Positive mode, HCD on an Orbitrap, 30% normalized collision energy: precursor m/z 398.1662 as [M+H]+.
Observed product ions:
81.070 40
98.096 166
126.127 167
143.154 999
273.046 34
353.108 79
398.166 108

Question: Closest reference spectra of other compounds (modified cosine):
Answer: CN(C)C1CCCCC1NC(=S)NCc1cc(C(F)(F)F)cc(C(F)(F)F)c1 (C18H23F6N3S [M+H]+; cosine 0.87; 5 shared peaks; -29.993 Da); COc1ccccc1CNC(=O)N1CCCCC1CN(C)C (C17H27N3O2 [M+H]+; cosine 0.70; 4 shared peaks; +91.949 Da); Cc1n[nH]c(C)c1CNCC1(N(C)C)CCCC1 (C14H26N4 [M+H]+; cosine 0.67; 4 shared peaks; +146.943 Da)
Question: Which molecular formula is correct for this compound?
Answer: C17H21F6N3O
Question: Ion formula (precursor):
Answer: C17H22F6N3O+
Question: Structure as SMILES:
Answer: CN(C)C1CCCCC1NC(=O)Nc1cc(C(F)(F)F)cc(C(F)(F)F)c1
